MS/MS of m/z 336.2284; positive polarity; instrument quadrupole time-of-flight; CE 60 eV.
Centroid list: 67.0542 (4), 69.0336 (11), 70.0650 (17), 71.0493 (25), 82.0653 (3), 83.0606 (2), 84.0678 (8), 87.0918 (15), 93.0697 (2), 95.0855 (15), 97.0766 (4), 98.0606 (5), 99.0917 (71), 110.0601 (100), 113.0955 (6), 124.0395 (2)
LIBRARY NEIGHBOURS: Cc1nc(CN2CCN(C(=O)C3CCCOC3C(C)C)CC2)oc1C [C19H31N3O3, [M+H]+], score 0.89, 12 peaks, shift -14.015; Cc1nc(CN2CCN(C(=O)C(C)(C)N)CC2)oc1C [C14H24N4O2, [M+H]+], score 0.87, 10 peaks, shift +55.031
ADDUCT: [M+H]+
CANDIDATE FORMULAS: C18H29N3O3 (+0.7 ppm), C16H31F2N3S (+1.3 ppm), C17H34ClNO3 (-4.8 ppm), C18H32ClF2N (+5.9 ppm), C18H29F4N (-7.4 ppm); 15 CHNOPSFCl formulas within 10 ppm
FORMULA: C18H29N3O3
SMILES: CCC1OCCCC1C(=O)N1CCN(Cc2nc(C)c(C)o2)CC1
